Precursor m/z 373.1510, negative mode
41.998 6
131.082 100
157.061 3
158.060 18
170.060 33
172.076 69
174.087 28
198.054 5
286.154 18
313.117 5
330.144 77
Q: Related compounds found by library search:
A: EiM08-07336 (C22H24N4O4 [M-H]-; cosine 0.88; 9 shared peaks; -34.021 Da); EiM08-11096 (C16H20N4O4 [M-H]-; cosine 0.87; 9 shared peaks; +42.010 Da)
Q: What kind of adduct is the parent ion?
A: [M-H]-
Q: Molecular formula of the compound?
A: C18H22N4O5
Q: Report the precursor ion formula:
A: C18H21N4O5-
Q: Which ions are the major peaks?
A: 330.144 C17H20N3O4-, 174.087 C6H12N3O3-, 131.082 C5H11N2O2-
Q: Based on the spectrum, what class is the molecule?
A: Organic acids and derivatives > Carboxylic acids and derivatives > Amino acids, peptides, and analogues
Q: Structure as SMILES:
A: CC(=O)c1cn(CC(=O)NC(CCCNC(N)=O)C(=O)O)c2ccccc12
Q: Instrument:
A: Orbitrap ID-X
Q: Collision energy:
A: 30% (normalized)
